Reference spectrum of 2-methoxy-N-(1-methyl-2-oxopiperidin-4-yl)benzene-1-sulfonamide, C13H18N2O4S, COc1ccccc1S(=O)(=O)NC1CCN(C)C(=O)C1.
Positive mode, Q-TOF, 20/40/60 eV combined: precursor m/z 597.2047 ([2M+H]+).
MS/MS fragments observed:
strong (>30%): 299.1063 [C13H19N2O4S+]
medium (5-30%): 112.0761 [C6H10NO+] 171.0119 [C7H7O3S+]
weak (<5%): 111.0918 [C6H11N2+]
Collision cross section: 219.3
